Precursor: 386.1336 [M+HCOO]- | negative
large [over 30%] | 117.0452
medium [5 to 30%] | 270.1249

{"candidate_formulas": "C16H18F3N3O2 (+0.8 ppm), C14H29ClNO2PS (+2.6 ppm), C13H20ClN7O2 (-3.8 ppm), C14H23F3NO3P (-4.0 ppm); 57 CHNOPSFCl formulas within 10 ppm", "formula": "C16H18F3N3O2", "rdbe": "8", "smiles": "CC(C(=O)N1CCCC(O)(C(F)(F)F)C1)n1cnc2ccccc21", "name": "2-(1H-1,3-benzodiazol-1-yl)-1-[3-hydroxy-3-(trifluoromethyl)piperidin-1-yl]propan-1-one", "instrument": "Bruker timsTOF Pro 2", "collision_energy": "40 eV", "ccs": "179.8"}
